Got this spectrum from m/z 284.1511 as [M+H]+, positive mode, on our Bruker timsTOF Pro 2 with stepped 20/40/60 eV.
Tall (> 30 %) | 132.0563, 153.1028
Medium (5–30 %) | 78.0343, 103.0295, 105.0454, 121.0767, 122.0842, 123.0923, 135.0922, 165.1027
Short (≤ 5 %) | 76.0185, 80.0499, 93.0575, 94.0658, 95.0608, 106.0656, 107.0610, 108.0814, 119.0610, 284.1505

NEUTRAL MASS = 283.1433
FORMULA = C15H17N5O
SMILES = Cn1nccc1C1OCCC1CNc1ncccc1C#N
NAME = 2-({[(2R,3S)-2-(1-methyl-1H-pyrazol-5-yl)oxolan-3-yl]methyl}amino)pyridine-3-carbonitrile
